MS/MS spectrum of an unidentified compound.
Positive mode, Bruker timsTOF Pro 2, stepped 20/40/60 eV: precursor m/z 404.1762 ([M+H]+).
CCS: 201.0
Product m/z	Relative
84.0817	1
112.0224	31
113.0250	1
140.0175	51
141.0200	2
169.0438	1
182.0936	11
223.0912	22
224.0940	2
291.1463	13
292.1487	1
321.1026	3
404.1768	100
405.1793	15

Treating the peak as [M+H]+ leaves a neutral of 404.1762 - 1.0073 = 403.1689 Da.
Of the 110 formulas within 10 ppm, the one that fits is C19H25N5O3S (+2.8 ppm, RDBE 10).
Assign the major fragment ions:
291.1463 C14H19N4O3+, loss of C5H7NS
223.0912 C11H15N2OS+, loss of C8H11N3O2
182.0936 C8H12N3O2+, loss of C11H14N2OS
140.0175 C6H6NOS+, loss of C13H20N4O2
112.0224 C5H6NS+, loss of C14H20N4O3
Each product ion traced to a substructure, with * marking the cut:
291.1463 *C(=O)N1CCCC(n2ncc(N3CCOCC3)cc2=O)C1
223.0912 *C1CCCN(C(=O)c2cnc(CC)s2)C1
182.0936 *n1ncc(N2CCOCC2)cc1=O
140.0175 *C(=O)c1cnc(CC)s1
Best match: CCc1ncc(C(=O)N2CCCC(n3ncc(N4CCOCC4)cc3=O)C2)s1 [C19H25N5O3S]
